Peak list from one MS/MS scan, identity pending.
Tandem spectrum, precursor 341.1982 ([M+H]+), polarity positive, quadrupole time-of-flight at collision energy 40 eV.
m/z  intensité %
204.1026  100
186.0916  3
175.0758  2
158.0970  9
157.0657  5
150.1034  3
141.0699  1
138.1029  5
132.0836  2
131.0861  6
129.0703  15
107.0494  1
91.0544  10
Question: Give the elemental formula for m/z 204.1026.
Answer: C12H14NO2+
Question: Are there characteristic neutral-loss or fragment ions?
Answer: 91.0544 = benzyl/tropylium
Question: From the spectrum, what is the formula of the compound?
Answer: C19H24N4O2
Question: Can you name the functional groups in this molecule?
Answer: carboxylic acid, tertiary amine, benzene ring, pyrrolidine
Question: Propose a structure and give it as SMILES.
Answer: c1(CN2CC(C(=O)O)C(c3ccccc3)C2)nnc2n1CCCCC2
